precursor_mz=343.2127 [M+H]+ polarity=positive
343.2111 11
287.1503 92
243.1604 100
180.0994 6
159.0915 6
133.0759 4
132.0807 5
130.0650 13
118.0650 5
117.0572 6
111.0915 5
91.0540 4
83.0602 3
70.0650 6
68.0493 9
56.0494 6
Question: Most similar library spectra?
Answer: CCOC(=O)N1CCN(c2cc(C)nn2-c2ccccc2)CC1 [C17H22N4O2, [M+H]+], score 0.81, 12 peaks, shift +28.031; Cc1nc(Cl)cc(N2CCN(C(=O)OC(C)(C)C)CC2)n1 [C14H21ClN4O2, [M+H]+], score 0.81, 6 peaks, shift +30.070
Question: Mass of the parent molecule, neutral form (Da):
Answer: 342.2056
Question: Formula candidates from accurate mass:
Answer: C15H31FO7 (+0.1 ppm), C19H26N4O2 (-0.4 ppm), C16H30ClF3N2 (+1.4 ppm), C11H30N6O4S (+1.5 ppm), C14H27ClN8 (+2.1 ppm); 17 CHNOPSFCl formulas within 5 ppm
Question: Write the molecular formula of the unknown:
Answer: C19H26N4O2
Question: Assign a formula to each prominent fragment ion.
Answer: 287.1503 C15H19N4O2+, 243.1604 C14H19N4+, 159.0915 C10H11N2+, 68.0493 C4H6N+, 56.0494 C3H6N+
Question: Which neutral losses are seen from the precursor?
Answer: C4H8 (butene) to 287.1503; C5H8O2 (a Boc group, as isobutene + CO2) to 243.1604
Question: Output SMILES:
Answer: Cc1cc(N2CCN(C(=O)OC(C)(C)C)CC2)n(-c2ccccc2)n1
Question: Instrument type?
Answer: Orbitrap ID-X, MSn scans merged into one pseudo-MS2
Question: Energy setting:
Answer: merged NCE 20/30/40/60
